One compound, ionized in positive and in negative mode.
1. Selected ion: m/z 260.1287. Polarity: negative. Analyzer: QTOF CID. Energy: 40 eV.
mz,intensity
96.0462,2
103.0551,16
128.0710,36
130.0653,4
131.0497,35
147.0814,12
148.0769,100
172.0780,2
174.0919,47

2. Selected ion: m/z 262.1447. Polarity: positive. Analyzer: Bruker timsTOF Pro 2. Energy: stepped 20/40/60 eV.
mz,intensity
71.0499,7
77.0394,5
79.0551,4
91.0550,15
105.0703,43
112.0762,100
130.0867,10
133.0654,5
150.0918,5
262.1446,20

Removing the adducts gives 261.1360 from 260.1287 as [M-H]-; 261.1374 from 262.1447 as [M+H]+.
Deduce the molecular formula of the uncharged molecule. C15H19NO3. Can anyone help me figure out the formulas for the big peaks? from the [M+H]+ precursor, 130.0867 C6H12NO2+; 112.0762 C6H10NO+; 105.0703 C8H9+; 91.0550 C7H7+; 71.0499 C4H7O+. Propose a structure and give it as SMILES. O=C(O)CC1CC(NC(=O)CCc2ccccc2)C1.
